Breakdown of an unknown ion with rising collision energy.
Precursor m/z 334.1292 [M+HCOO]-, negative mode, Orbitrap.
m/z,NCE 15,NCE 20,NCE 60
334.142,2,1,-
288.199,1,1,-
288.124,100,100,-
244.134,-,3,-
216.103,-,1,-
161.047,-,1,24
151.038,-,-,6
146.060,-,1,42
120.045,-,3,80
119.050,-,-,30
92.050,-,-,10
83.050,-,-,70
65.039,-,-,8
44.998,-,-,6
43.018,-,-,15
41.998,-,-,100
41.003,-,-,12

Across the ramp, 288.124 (C16H18NO4-) is the base peak at the low end and 41.998 (CNO-) at the high end.
1. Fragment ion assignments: 288.124 C16H18NO4-, 161.047 C9H7NO2-, 146.060 C9H8NO-, 120.045 C7H6NO-, 83.050 C5H7O-, 43.018 C2H3O-, 41.998 CNO-, 41.003 C2HO-
2. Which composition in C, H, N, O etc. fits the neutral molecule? C16H19NO4
3. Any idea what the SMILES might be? c1ccc(C(=O)O)cc1C(=O)NC1CC12CC(OCC)C2
